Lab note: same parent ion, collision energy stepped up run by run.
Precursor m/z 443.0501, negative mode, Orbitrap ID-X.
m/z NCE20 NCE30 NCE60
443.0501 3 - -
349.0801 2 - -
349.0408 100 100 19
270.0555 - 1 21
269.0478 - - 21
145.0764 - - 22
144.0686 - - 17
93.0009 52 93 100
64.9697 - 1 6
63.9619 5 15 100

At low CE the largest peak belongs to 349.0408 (C16H14ClN2O3S-); by high CE, 93.0009 (C2H5O2S-) is largest.
Adduct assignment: [M-H]-
Annotated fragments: 349.0408 C16H14ClN2O3S-, 145.0764 C9H9N2-, 144.0686 C9H8N2-, 93.0009 C2H5O2S-, 63.9619 O2S-
Neutral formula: C18H21ClN2O5S2
Please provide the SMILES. CCS(=O)(=O)N1CCCc2cc(NS(=O)(=O)c3cc(Cl)ccc3OC)ccc21
